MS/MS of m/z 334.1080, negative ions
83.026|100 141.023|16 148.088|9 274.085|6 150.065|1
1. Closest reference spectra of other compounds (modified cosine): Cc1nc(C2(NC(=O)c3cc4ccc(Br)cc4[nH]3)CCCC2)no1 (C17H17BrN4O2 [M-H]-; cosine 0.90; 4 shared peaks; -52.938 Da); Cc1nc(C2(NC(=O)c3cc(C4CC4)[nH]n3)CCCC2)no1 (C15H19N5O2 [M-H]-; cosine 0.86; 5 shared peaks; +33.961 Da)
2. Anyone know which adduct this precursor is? [M-H]-
3. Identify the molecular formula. C15H18ClN5O2
4. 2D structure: n1oc(C)nc1C1(NC(=O)c2[nH]nc(C3CC3)c2Cl)CCCC1
5. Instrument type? Bruker timsTOF Pro 2
6. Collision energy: 40 eV
7. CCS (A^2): 186.9
